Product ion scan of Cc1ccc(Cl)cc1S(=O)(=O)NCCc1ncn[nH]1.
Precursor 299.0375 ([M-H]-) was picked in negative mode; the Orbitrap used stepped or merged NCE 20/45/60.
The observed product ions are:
strong (>30%): 82.0406 [C3H4N3-] 203.9890 [C7H7ClNO2S-] 299.0374 [C11H12ClN4O2S-]
medium (5-30%): 41.0141 79.9808 [H2NO2S-] 81.0328 [C3H3N3-] 140.0270 188.9781 [C7H6ClO2S-]
